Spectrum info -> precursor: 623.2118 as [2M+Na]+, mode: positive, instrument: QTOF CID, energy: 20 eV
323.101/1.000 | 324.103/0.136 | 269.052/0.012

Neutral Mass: 300.1110
Formula: C16H16N2O4
Fragments: 323.101 C16H16N2NaO4+
